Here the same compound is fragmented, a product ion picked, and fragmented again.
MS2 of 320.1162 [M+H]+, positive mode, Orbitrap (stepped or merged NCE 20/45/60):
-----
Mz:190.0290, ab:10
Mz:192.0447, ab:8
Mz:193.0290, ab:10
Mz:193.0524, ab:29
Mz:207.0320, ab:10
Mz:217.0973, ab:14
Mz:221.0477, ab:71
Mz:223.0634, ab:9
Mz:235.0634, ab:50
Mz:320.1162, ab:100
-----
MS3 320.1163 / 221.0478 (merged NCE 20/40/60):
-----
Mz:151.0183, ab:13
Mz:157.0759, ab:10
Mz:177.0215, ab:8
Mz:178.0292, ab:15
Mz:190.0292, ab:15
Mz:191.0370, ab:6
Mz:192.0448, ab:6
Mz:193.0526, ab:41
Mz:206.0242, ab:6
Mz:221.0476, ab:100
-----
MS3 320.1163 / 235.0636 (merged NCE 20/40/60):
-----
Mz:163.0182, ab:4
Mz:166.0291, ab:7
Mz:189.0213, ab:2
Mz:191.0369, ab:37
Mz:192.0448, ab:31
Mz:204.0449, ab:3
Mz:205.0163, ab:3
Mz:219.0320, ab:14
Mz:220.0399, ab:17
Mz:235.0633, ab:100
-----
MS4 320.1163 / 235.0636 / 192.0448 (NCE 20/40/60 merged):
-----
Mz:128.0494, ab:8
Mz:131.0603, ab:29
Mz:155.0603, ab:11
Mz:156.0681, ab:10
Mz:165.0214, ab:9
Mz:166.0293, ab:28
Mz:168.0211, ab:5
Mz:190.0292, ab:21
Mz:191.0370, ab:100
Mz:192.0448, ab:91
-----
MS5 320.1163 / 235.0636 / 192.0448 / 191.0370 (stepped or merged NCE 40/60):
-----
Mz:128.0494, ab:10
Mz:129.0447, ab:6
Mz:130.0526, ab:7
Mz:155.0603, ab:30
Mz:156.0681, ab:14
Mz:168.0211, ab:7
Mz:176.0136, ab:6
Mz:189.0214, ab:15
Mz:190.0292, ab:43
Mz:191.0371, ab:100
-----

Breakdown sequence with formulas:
C16H19ClN3O2+, minus C5H9NO gives C11H10ClN2O+
C16H19ClN3O2+, minus C4H7NO gives C12H12ClN2O+, minus C2H3O gives C10H9ClN2+, minus H gives C10H8ClN2+
Question: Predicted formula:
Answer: C16H18ClN3O2
Question: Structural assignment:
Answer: COc1ccc2ncc(Cl)c(N(C)CC(=O)NC3CC3)c2c1
